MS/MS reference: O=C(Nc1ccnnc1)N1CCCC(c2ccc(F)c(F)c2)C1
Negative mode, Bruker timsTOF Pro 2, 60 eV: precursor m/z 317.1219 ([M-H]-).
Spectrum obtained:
high: 94.0416
mid: 113.0205; 127.0356
low: 65.9985; 99.0239; 107.0299; 113.0413; 153.0514; 153.0561; 174.0737
Ion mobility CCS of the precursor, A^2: 175.2
